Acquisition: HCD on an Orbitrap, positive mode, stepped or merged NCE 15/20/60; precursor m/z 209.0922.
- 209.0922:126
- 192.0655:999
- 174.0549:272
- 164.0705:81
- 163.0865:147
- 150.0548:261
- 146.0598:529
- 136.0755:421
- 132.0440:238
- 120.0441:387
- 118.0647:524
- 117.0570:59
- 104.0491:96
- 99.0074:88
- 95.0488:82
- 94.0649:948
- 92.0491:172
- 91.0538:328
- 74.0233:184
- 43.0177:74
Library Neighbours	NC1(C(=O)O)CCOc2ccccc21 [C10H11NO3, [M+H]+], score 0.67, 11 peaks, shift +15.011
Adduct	[M+H]+
Neutral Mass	208.0848
Formula	C10H12N2O3
Class	Organic oxygen compounds > Organooxygen compounds > Carbonyl compounds
Np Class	Amino acids and Peptides / Small peptides
Name	kynurenine
Smiles	Nc1ccccc1C(=O)CC(N)C(=O)O
Reported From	Homo sapiens
